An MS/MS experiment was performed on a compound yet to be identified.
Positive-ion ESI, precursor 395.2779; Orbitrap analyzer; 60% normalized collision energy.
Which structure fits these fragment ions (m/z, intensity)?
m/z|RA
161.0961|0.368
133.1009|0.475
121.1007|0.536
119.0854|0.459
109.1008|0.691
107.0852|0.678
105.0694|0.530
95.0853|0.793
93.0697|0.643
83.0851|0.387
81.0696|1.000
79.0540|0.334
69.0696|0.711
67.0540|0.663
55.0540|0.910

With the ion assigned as [M+H-H2O]+, the free molecule has mass 395.2779 + 17.0033 = 412.2812.
Of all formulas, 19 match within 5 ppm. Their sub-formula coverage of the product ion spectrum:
C24H41FO2S +0.1 ppm, 100%
C27H40OS +2.9 ppm, 96%
C23H40O6 -3.2 ppm, 100%
C19H36N6O4 +3.4 ppm, 100%
Coverage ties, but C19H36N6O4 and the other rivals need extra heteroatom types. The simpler C23H40O6 is right (-3.2 ppm; RDBE 4).
Given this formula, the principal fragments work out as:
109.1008 C8H13+, loss of C15H26O5
107.0852 C8H11+, loss of C15H28O5
95.0853 C7H11+, loss of C16H28O5
81.0696 C6H9+, loss of C17H30O5
69.0696 C5H9+, loss of C18H30O5; prenyl cation
67.0540 C5H7+, loss of C18H32O5
55.0540 C4H7+, loss of C19H32O5
State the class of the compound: Lipids and lipid-like molecules > Prenol lipids > Diterpenoids
Taken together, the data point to CC(=CC(C)CC(CO)CC(C)CC(C)C(C)O)C=C(CC(C)C(=O)O)C(=O)O (C23H40O6).
